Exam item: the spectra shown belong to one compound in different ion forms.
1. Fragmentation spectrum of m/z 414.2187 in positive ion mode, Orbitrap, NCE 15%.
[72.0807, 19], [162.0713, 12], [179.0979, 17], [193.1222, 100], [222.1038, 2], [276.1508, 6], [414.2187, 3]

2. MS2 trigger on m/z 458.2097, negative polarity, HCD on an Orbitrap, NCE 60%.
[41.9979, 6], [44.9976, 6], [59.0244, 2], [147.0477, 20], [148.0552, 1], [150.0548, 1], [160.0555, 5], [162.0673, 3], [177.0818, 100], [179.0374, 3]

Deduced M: 413.2114 from 414.2187 as [M+H]+; 413.2115 from 458.2097 as [M+HCOO]-.
Formula: C23H28FN3O3
Fragments: from the [M+H]+ precursor, 276.1508 C15H19FN3O+; 193.1222 C12H17O2+; 179.0979 C10H12FN2+; 162.0713 C10H9FN+; 72.0807 C4H10N+
Smiles: c12ccc(F)cc1c(CCNC(=O)NC(c1ccc(OC)c(OC)c1)C(C)C)c[nH]2
Name: 1-[1-(3,4-dimethoxyphenyl)-2-methylpropyl]-3-[2-(5-fluoro-1H-indol-3-yl)ethyl]urea
